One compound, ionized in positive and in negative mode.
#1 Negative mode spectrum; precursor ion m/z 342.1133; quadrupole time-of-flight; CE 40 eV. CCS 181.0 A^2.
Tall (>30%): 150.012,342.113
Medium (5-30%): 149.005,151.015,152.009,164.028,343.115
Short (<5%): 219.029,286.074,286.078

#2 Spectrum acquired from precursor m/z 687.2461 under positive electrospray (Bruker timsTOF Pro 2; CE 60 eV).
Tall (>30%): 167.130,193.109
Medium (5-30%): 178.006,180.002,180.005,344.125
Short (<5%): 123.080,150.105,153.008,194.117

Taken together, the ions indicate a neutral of 343.1206 from 342.1133 as [M-H]-; 343.1194 from 687.2461 as [2M+H]+.
1. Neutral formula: C17H18ClN5O
2. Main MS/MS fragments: from the [M-H]- precursor, 150.012 C8H5ClN-, 149.005 C8H4ClN-
3. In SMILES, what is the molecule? Cn1cnnc1C1CCN(C(=O)c2[nH]c3ccccc3c2Cl)CC1
